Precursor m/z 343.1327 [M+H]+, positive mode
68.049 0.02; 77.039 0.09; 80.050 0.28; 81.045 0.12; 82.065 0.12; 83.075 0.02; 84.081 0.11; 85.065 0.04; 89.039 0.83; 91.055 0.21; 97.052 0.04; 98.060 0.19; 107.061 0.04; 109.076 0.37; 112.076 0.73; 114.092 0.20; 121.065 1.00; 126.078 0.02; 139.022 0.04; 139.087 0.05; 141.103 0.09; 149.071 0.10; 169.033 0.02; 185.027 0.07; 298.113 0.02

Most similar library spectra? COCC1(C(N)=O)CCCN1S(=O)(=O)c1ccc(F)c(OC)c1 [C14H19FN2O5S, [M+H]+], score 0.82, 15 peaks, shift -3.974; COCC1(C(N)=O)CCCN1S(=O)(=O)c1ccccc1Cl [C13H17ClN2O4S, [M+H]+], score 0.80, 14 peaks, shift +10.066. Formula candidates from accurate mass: C11H18F4N6S (+1.3 ppm), C15H22N2O5S (+1.4 ppm), C13H24FO7P (+3.1 ppm), C18H27ClS2 (+3.4 ppm); 75 CHNOPSFCl formulas within 10 ppm. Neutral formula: C15H22N2O5S. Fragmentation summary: 121.065 C8H9O+, 114.092 C6H12NO+, 112.076 C6H10NO+, 109.076 C6H9N2+, 98.060 C5H8NO+, 91.055 C7H7+, 89.039 C7H5+, 80.050 C5H6N+. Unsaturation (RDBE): 6. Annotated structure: NC(=O)C1(COC)CCCN1S(=O)(=O)c1cccc(COC)c1. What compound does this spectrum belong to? 2-(methoxymethyl)-1-[3-(methoxymethyl)benzenesulfonyl]pyrrolidine-2-carboxamide. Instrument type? Bruker timsTOF Pro 2. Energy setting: 40 eV. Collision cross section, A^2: 174.9.
